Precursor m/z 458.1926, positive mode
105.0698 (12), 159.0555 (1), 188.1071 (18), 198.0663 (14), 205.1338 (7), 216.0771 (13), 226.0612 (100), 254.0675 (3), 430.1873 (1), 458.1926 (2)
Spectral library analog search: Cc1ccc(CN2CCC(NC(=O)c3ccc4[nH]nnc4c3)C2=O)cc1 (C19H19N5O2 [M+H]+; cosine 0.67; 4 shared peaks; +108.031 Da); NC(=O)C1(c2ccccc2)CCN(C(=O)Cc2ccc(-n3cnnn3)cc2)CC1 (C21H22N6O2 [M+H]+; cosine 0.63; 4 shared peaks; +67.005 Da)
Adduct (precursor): [M+H]+
exact_mass_neutral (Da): 457.1862
Best-fit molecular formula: C24H23N7O3
Give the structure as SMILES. O=C(Cn1cnc2c(nnn2-c2ccccc2)c1=O)NCc1ccccc1CN1CCCC1=O
MS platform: Orbitrap ID-X
Energy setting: NCE 20
